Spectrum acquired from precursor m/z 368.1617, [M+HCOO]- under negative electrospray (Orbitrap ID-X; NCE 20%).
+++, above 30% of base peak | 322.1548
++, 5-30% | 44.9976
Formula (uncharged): C19H21N3O2
Losses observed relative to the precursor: CH2O2 (formic acid from the adduct) to 322.1548
Predicted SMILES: c1cc(NC(=O)C2CCCC2)cc(C(=O)Nc2cc(C)ccn2)c1
